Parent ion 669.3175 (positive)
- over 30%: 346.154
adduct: [2M+Na]+
formula: C19H21N3O2
precursor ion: C38H42N6NaO4+
instrument: Bruker timsTOF Pro 2
collision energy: 20 eV
ccs: 255.8
